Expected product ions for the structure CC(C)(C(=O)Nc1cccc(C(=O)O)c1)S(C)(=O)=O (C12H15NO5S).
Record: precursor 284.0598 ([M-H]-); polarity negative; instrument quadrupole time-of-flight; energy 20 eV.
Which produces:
Product m/z	162.0190	284.0605	121.0312	118.0301	204.0650
rel. int.	1000	237	232	84	66
